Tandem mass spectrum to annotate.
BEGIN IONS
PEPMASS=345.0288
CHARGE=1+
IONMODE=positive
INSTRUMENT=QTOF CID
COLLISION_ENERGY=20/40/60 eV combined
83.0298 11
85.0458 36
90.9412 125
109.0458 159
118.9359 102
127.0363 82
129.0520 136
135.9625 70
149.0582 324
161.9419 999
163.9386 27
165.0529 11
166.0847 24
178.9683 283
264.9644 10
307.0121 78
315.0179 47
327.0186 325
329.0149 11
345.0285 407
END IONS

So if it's [M+H]+, the molecule itself is 345.0288 - 1.0073 = 344.0215 Da.
formula_candidates=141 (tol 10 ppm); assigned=C11H12ClF3N2O3S; error=+1.7 ppm; rdbe=5
The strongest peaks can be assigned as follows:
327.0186 C11H11ClF3N2O2S+, loss of water (H2O)
315.0179 C10H11ClF3N2O2S+, loss of formaldehyde (CH2O)
149.0582 C7H8F3+, loss of C4H5ClN2O3S
127.0363 C4H6F3O+, loss of C7H7ClN2O2S
Assign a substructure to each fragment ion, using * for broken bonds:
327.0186 *c1nsc(C(=O)NC(CC2CCCO2)C(F)(F)F)c1Cl
315.0179 *CCC(*)CC(NC(=O)c1snc(O)c1Cl)C(F)(F)F
Answer: 4-chloro-3-hydroxy-N-[1,1,1-trifluoro-3-(oxolan-2-yl)propan-2-yl]-1,2-thiazole-5-carboxamide; C11H12ClF3N2O3S; O=C(NC(CC1CCCO1)C(F)(F)F)c1snc(O)c1Cl
